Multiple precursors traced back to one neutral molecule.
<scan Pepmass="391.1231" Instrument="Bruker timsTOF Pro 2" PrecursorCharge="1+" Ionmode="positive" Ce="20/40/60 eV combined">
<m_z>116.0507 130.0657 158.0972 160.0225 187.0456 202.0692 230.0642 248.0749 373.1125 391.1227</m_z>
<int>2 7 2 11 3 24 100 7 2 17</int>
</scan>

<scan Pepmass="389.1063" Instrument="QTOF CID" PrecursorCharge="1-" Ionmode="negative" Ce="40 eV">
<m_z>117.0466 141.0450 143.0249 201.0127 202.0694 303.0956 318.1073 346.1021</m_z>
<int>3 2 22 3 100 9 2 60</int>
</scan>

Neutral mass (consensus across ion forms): 390.1158 from 391.1231 as [M+H]+, 390.1136 from 389.1063 as [M-H]-
{"formula": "C21H18N4O2S", "fragments": "from the [M+H]+ precursor, 230.0642 C13H12NOS+, 202.0692 C12H12NS+, 160.0225 C9H6NS+", "smiles": "CC(C)c1ccc(-c2nc(C(=O)Nc3cccc(-c4nnco4)c3)cs2)cc1"}
